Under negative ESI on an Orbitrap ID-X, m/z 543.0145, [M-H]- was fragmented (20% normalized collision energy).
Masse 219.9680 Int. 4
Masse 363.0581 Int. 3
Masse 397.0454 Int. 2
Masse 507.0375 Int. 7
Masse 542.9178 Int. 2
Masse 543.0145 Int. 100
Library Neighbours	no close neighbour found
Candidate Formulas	C32H8ClF3N2O2 (-1.6 ppm), C23H17Cl2F3N2O4S (-3.8 ppm), C11H25Cl2F2N4O8PS2 (+3.9 ppm); 399 CHNOPSFCl formulas within 5 ppm
Formula	C23H17Cl2F3N2O4S
Fragments	507.0375 C23H15ClF3N2O4S-; 219.9680 C7HF3NO2S-
Rdbe	14
Groups	amide, methoxy, benzene ring, pyridine, trifluoromethyl, aryl chloride
Smiles	FC(F)(F)c1cc(Sc2c(Cl)cccc2Cl)c(C(=O)N2Cc3cc(OC)c(OC)cc3C2)c(=O)[nH]1
